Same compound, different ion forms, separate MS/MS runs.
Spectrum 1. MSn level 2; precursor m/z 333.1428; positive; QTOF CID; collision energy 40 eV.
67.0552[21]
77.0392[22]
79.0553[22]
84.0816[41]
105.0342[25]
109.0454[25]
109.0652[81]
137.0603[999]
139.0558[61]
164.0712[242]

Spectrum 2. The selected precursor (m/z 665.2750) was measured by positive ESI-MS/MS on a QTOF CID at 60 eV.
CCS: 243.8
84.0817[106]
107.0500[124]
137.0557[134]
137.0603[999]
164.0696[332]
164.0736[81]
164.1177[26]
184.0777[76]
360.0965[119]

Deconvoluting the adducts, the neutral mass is 332.1355 from 333.1428 as [M+H]+, 332.1339 from 665.2750 as [2M+H]+.
FORMULA	C15H19F3N2O3
FRAGMENTS	from the [M+H]+ precursor, 139.0558 C8H8FO+; 109.0652 C7H9O+; 84.0816 C5H10N+
SMILES	COc1ccc(OC(F)F)c(CNC(=O)NC2CCCC2F)c1
